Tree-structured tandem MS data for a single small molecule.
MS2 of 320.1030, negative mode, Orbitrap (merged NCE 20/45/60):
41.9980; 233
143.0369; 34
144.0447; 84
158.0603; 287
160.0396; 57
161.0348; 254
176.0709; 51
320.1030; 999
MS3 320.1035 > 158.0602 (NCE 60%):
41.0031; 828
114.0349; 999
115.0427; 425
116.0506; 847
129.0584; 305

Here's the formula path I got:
C18H14N3O3- -(C8H6N2O2)-> C10H8NO-
ADDUCT: [M-H]-
FORMULA: C18H15N3O3
SMILES: Cn1c(=O)cc(C(=O)Nc2ccc(C(N)=O)cc2)c2ccccc21
